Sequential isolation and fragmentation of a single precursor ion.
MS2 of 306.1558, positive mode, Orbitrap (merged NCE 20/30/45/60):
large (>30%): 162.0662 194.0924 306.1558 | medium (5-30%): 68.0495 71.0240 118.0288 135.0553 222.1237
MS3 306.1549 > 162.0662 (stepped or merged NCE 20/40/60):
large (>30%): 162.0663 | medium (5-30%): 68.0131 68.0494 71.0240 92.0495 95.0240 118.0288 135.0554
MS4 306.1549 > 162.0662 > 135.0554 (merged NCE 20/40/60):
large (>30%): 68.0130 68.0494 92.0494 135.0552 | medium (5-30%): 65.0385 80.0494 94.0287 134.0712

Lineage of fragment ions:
C14H20N5O3+ -(C6H12N2O2)-> C8H8N3O+ -(CHN)-> C7H7N2O+
1. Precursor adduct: [M+H]+
2. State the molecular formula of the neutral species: C14H19N5O3
3. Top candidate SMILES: N1(c2cc(OCC)ncn2)CC(OC)CC1c1nnc(C)o1
